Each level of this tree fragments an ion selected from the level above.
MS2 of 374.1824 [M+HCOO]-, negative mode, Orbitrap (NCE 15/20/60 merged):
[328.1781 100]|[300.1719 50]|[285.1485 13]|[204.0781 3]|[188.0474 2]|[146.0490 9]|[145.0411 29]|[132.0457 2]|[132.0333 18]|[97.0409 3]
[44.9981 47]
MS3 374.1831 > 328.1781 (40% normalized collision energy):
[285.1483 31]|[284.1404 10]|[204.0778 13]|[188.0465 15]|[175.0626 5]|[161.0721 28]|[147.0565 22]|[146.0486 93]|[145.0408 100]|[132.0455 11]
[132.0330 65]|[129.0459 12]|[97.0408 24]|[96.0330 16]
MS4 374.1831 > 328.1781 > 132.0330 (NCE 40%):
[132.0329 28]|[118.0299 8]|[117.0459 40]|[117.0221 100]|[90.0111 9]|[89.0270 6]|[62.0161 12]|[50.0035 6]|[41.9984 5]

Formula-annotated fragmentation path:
C18H24N5O4- -(CH2O2)-> C17H22N5O2-
formula	C17H23N5O2
smiles	COc1ccc(-c2cn(CC(=O)NC3CCCCCC3)nn2)cn1
